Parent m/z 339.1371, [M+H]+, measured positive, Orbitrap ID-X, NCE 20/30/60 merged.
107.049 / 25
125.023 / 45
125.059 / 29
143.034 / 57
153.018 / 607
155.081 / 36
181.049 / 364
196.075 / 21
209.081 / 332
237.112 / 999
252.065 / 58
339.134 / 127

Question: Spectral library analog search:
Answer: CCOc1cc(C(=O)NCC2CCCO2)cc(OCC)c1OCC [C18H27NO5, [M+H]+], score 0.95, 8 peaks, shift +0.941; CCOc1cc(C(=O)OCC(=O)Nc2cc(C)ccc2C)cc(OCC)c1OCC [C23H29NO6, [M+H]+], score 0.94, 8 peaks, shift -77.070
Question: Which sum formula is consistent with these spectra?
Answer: C16H22N2O4S
Question: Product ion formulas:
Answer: 237.112 C13H17O4+, 209.081 C11H13O4+
Question: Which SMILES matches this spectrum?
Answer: CCOc1cc(C(=O)NC2=NCCS2)cc(OCC)c1OCC
